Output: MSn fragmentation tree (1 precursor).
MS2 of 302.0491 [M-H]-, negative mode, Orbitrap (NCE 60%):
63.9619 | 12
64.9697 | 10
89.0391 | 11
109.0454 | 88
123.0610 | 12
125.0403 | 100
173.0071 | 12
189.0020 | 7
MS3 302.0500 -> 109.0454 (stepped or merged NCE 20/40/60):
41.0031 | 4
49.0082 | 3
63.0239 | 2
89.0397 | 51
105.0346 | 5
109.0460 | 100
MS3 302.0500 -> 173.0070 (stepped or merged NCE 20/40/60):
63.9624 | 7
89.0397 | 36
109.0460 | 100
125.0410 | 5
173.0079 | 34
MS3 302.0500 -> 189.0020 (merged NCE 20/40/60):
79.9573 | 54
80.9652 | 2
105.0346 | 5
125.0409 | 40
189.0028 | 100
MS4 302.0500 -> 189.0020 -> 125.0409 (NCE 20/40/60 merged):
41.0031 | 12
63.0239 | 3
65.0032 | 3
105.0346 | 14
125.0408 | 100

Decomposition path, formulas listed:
C12H13FNO5S- -(C5H7NO5S)-> C7H6F-
FORMULA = C12H14FNO5S
SMILES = Cc1cc(F)cc(S(=O)(=O)N2CCOCC2C(=O)O)c1
